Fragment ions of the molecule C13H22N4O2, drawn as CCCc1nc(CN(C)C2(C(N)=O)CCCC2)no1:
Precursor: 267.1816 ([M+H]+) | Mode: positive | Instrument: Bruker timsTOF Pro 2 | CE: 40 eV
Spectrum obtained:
tall [> 30 %]: 98.097 / 110.097
medium [5–30 %]: 81.070 / 96.081 / 135.092
short [≤ 5 %]: 94.066 / 152.119 / 222.161
